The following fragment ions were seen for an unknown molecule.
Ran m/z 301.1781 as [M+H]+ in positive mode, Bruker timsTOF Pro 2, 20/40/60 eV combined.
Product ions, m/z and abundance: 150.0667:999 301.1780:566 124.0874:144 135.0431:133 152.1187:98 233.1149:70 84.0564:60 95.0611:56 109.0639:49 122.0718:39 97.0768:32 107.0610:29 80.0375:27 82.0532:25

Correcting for [M+H]+, the parent compound comes out at 301.1781 - 1.0073 = 300.1708 Da.
Formula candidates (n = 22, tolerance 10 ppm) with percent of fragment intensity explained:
C12H21FN6O2 -0.6 ppm, 96%
C13H25N4O2P -2.3 ppm, 100%
C15H20N6O +3.2 ppm, 100%
C14H24N2O5 +7.7 ppm, 92%
C12H24N6OS -8.0 ppm, 96%
Parsimony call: C15H20N6O (+3.2 ppm, RDBE 9) beats C13H25N4O2P, which covers the fragments equally but needs more heteroatom kinds.
Can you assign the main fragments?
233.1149 C10H13N6O+, loss of C5H8
152.1187 C8H14N3+, loss of C7H7N3O
150.0667 C7H8N3O+, loss of C8H13N3
124.0874 C6H10N3+, loss of C9H11N3O
84.0564 C3H6N3+, loss of C12H15N3O
Hit: 3-(1-cyclopentyl-1H-pyrazol-4-yl)-1-(2-ethylpyrimidin-5-yl)urea, C15H20N6O, c1(NC(=O)Nc2cnc(CC)nc2)cnn(C2CCCC2)c1
